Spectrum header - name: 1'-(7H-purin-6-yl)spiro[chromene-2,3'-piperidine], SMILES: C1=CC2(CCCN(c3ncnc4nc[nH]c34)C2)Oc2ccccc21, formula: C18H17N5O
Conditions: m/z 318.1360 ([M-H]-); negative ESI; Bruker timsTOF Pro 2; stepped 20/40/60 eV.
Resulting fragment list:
Tall [above 30% of base peak]:
318.1366 [C18H16N5O-]
Medium [5-30%]:
117.0211 [C5HN4-],133.0395,134.0475 [C5H4N5-],144.0310 [C6H2N5-],146.0473 [C6H4N5-],211.0868
Short [below 5%]:
107.0369,132.0323 [C5H2N5-],210.0781 [C11H8N5-],224.0938 [C12H10N5-],290.1062 [C16H12N5O-]
